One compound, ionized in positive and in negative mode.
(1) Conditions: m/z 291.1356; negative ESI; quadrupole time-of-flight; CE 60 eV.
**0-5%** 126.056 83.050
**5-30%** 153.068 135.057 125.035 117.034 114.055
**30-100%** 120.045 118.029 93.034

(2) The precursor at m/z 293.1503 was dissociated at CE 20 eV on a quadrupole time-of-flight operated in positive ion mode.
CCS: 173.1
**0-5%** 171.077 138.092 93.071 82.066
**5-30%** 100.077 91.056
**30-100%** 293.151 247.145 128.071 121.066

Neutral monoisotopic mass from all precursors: 292.1429 from 291.1356 as [M-H]-, 292.1430 from 293.1503 as [M+H]+.
formula: C15H20N2O4
fragments: from the [M-H]- precursor, 153.068 C7H9N2O2-, 125.035 C5H5N2O2-, 120.045 C7H6NO-, 118.029 C7H4NO-, 93.034 C6H5O-
smiles: COc1ccccc1CNC(=O)CN1CCCC1C(=O)O
